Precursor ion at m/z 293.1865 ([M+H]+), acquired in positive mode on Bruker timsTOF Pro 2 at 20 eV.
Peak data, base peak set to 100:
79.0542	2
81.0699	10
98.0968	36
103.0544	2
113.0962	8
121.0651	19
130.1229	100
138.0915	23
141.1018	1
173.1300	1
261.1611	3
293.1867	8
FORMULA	C16H24N2O3
GROUPS	alcohol, methoxy, urea, benzene ring
SMILES	COC1CCCCC1NC(=O)NC(CO)c1ccccc1
